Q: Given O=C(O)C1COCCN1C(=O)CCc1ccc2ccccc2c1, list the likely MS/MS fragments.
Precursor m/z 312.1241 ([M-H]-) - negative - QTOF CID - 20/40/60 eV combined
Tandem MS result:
over 30%: 155.0866 [C12H11-], 199.0764
5 to 30%: 130.0506 [C5H8NO3-], 312.1239 [C18H18NO4-]
up to 5%: 153.0713 [C12H9-], 181.0662 [C13H9O-], 268.1342 [C17H18NO2-]
Collision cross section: 179.2
